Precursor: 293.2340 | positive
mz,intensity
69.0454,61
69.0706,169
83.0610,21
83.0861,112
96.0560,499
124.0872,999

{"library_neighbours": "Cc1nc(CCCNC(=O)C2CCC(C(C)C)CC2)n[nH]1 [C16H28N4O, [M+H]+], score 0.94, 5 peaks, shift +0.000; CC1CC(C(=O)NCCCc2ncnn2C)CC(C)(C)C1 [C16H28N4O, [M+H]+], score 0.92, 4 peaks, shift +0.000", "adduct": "[M+H]+", "formula": "C16H28N4O", "rdbe": "5", "smiles": "CC1CC(C(=O)NCCCc2ncn(C)n2)CC(C)(C)C1", "instrument": "Bruker timsTOF Pro 2", "collision_energy": "60 eV", "ccs": "181.4"}
